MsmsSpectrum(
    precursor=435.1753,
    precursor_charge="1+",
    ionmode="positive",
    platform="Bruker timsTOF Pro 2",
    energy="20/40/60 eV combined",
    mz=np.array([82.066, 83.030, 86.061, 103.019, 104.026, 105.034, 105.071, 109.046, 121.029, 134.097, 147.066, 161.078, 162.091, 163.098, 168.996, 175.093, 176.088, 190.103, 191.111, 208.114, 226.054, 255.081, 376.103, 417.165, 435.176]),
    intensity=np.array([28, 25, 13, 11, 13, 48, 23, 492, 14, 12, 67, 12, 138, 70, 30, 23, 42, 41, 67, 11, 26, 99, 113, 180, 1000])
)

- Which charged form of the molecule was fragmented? [M+H]+
- Monoisotopic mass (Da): 434.1676
- Which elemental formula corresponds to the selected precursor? C22H28FN2O4S+
- Candidate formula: C22H27FN2O4S
- Enter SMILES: CCN(C)C(=O)c1cccc(S(=O)(=O)N2CCC(CO)(Cc3ccc(F)cc3)C2)c1
